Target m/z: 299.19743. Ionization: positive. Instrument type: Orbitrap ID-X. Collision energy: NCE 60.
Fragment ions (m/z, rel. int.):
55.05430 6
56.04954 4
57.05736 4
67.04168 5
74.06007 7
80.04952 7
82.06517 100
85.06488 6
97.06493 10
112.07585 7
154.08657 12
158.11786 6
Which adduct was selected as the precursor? [M+H]+. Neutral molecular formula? C15H26N2O4. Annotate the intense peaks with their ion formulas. 158.11786 C8H16NO2+, 154.08657 C8H12NO2+, 112.07585 C6H10NO+, 97.06493 C6H9O+, 82.06517 C5H8N+, 80.04952 C5H6N+, 74.06007 C3H8NO+, 55.05430 C4H7+. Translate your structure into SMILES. CON1CCC(C(=O)N2CCOC(C3CCCO3)C2)CC1.
